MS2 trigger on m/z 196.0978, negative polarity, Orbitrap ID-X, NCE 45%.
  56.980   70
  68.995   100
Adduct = [M-H]-
Formula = C10H15NO3
Rdbe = 4
